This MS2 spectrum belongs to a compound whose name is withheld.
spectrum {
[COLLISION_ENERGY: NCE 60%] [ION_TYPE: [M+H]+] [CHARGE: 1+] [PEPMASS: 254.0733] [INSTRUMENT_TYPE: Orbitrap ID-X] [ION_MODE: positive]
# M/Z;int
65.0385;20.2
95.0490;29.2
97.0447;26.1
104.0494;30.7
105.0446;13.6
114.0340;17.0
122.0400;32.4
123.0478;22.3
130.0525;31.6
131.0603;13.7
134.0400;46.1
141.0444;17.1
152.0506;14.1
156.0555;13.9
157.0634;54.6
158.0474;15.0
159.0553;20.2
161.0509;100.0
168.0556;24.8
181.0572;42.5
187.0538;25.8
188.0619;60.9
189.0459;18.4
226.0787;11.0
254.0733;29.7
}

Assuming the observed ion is [M+H]+, M is 254.0733 - 1.0073 = 253.0660 Da.
Searched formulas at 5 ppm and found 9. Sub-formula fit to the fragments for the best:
C11H9F2N3O2 -1.0 ppm, 96%
C14H8FN3O +3.5 ppm, 92%
C7H16N3O3PS +4.0 ppm, 82%
Consensus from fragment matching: C11H9F2N3O2 (-1.0 ppm error, RDBE 8).
Reading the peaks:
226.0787 C10H10F2N3O+, loss of carbon monoxide (CO)
188.0619 C10H7FN3+, loss of CH3FO2
187.0538 C10H6FN3+, loss of CH4FO2
168.0556 C10H6N3+, loss of CH4F2O2
157.0634 C9H7N3+, loss of C2H3F2O2
156.0555 C9H6N3+, loss of C2H4F2O2
141.0444 C9H5N2+, loss of C2H5F2NO2
Candidate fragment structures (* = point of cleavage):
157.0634 *c1cnn2c(*)cc(C3CC3)nc12
156.0555 *c1cnn2c(*)cc(C3CC3)nc12
Compound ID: 5-cyclopropyl-7-(difluoromethyl)pyrazolo[1,5-a]pyrimidine-3-carboxylic acid; molecular formula C11H9F2N3O2; SMILES O=C(O)c1cnn2c(C(F)F)cc(C3CC3)nc12
